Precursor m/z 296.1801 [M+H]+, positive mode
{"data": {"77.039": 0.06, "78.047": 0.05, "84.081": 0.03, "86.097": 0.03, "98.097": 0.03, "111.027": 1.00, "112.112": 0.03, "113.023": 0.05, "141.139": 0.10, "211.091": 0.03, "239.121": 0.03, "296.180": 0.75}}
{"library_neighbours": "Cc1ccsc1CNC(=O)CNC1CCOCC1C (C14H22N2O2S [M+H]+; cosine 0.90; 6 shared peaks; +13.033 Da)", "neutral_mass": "295.1718", "candidate_formulas": "C13H30NO2PS (-2.2 ppm), C14H30ClNOS (-2.8 ppm), C15H25N3OS (+3.4 ppm), C12H23F2N3O3 (+7.0 ppm); 16 CHNOPSFCl formulas within 10 ppm", "formula": "C15H25N3OS", "fragments": "239.121 C12H19N2OS+; 141.139 C8H17N2+; 111.027 C6H7S+; 86.097 C5H12N+; 78.047 C6H6+", "rdbe": "5", "smiles": "Cc1ccc(CNC(=O)CN2CCN(C)C(C)(C)C2)s1", "instrument": "Bruker timsTOF Pro 2", "collision_energy": "stepped 20/40/60 eV", "ccs": "172.6"}
